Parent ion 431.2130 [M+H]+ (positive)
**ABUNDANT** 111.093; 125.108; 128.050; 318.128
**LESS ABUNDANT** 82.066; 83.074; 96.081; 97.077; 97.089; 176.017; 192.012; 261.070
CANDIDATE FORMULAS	C22H30N4O3S (+4.3 ppm), C20H32F2N4S2 (+4.8 ppm), C18H32F2O9 (+10.0 ppm); 134 CHNOPSFCl formulas within 10 ppm
FORMULA	C22H30N4O3S
FRAGMENTS	318.128 C16H20N3O2S+; 192.012 C9H6NO2S+; 128.050 C9H6N+; 125.108 C7H13N2+; 111.093 C6H11N2+; 97.089 C6H11N+; 96.081 C6H10N+; 82.066 C5H8N+
SMILES	CC(C(=O)N1CCCCC1)N1CCCN(S(=O)(=O)c2cccc3cnccc23)CC1
INSTRUMENT	Bruker timsTOF Pro 2
COLLISION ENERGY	60 eV
CCS	203.7
